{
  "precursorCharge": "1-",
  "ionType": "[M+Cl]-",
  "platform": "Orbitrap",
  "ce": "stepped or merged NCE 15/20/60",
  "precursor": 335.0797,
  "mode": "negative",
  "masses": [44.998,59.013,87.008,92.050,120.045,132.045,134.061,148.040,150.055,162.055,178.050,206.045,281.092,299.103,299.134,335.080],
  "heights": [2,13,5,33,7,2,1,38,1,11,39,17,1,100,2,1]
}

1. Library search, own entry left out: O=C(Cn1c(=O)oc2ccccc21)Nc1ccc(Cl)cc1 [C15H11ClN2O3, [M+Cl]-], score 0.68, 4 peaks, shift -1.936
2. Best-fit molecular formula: C16H16N2O4
3. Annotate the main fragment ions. 299.103 C16H15N2O4-, 206.045 C10H8NO4-, 148.040 C8H6NO2-, 92.050 C6H6N-, 59.013 C2H3O2-
4. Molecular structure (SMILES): O=C(Nc1ccccc1)C(O)C(O)C(=O)Nc1ccccc1
